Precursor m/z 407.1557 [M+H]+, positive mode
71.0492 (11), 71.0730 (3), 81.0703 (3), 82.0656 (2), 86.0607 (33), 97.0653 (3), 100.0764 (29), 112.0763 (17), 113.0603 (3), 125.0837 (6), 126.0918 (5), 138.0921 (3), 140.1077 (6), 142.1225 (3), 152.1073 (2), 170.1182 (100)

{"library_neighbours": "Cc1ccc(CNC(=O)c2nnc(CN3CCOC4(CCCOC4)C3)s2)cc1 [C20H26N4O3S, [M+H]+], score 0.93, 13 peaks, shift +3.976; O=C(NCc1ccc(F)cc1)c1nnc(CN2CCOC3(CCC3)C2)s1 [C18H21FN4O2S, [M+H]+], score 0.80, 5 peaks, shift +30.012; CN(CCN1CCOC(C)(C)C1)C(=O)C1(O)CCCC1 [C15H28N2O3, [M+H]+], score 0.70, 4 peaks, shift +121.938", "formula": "C19H23FN4O3S", "precursor_ion": "C19H24FN4O3S+", "smiles": "O=C(NCc1ccc(F)cc1)c1nnc(CN2CCOC3(CCCOC3)C2)s1", "instrument": "Bruker timsTOF Pro 2", "collision_energy": "60 eV", "ccs": "205.3"}
